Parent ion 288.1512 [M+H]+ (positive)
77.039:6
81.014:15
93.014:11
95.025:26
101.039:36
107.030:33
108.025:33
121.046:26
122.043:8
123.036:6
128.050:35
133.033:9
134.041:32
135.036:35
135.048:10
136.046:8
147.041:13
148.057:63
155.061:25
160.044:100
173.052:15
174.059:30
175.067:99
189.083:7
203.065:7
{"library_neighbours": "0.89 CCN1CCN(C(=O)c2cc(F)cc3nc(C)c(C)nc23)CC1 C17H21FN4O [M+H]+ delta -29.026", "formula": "C16H18FN3O", "diagnostic_ions": "77.039 = phenyl", "name": "N-(cyclopropylmethyl)-7-fluoro-N,2,3-trimethylquinoxaline-5-carboxamide", "smiles": "Cc1nc2cc(F)cc(C(=O)N(C)CC3CC3)c2nc1C", "instrument": "Bruker timsTOF Pro 2", "collision_energy": "60 eV", "ccs": "165.3"}
